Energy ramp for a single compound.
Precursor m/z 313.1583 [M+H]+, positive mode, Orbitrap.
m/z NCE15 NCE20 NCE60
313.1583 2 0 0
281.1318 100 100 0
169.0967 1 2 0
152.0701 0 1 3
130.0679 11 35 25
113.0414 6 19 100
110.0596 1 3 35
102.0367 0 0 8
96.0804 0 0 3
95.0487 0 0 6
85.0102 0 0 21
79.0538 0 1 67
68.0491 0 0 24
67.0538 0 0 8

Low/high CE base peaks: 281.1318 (C14H21N2O2S+) / 113.0414 (C6H9S+).
- Which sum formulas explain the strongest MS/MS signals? 281.1318 C14H21N2O2S+; 130.0679 C6H12NS+; 113.0414 C6H9S+; 110.0596 C6H8NO+; 85.0102 C4H5S+; 79.0538 C6H7+; 68.0491 C4H6N+
- Which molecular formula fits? C15H24N2O3S
- Elucidated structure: COC1(CNC(=O)CCc2c(C)noc2C)CCSCC1
